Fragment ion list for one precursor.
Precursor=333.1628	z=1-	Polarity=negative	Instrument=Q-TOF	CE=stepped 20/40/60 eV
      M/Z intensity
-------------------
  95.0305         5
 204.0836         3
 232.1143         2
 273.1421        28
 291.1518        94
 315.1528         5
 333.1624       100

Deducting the [M-H]- adduct from the precursor gives 333.1628 + 1.0073 = 334.1701 Da.
Accurate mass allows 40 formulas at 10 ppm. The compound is C18H23FN2O3 (+2.4 ppm, 8 rings plus double bonds).
Main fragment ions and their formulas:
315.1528 C18H20FN2O2-, loss of water (H2O)
291.1518 C16H20FN2O2-, loss of ketene (C2H2O)
273.1421 C16H18FN2O-, loss of C2H4O2
95.0305 C6H4F-, loss of C12H18N2O3
We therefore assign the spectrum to C1CCCC1(NC(=O)C1CC(O)CN1C(C)=O)c1ccc(F)cc1, a compound of formula C18H23FN2O3.
